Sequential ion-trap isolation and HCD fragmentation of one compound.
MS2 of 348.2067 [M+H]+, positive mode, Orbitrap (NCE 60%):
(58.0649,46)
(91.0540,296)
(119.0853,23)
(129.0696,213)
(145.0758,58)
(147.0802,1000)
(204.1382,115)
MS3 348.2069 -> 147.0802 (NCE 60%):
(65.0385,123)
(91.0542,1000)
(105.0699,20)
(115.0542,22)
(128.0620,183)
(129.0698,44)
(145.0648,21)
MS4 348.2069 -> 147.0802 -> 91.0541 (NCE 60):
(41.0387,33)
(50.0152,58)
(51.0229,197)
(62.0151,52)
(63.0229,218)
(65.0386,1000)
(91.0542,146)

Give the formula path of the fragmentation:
C22H26N3O+ -(C12H15N3)-> C10H11O+ -(C3H4O)-> C7H7+
1. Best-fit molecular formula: C22H25N3O
2. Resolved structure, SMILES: O=C(CCCc1ccccc1)NCCCn1ccnc1-c1ccccc1
